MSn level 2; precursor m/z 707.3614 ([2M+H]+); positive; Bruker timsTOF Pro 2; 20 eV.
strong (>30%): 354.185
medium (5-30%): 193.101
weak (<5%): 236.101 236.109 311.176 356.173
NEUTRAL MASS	353.1773
PRECURSOR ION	C34H55N6O6S2+
FRAGMENTS	193.101 C7H17N2O2S+
FORMULA	C17H27N3O3S
RDBE	6
GROUPS	sulfonamide, urea, benzene ring, piperidine
SMILES	CCS(=O)(=O)N1CCC(NC(=O)NC(C)c2ccccc2C)CC1
